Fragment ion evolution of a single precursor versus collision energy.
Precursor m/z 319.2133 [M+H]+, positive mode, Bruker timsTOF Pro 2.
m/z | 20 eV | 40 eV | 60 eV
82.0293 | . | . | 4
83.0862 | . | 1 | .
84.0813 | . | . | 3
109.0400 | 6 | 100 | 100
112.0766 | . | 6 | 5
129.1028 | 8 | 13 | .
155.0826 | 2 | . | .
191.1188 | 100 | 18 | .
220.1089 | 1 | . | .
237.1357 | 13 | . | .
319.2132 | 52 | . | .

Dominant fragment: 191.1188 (C11H15N2O+) at low energy, 109.0400 (C5H5N2O+) at high energy.
FRAGMENTS: 237.1357 C11H17N4O2+, 191.1188 C11H15N2O+, 129.1028 C6H13N2O+, 109.0400 C5H5N2O+
FORMULA: C17H26N4O2
SMILES: Cc1c(C(=O)N2CC(C)C(C(N)=O)C2)cnn1C1CCCCC1
